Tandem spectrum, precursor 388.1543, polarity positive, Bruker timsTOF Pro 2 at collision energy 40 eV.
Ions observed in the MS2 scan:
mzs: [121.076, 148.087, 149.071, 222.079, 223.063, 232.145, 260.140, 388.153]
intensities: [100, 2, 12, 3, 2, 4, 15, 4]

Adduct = [M+H]+
Formula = C19H22ClN5O2
Smiles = c1(Cl)ccc(NC(=O)C2CCCN(C(=O)c3cc(N(C)C)ccn3)C2)nc1
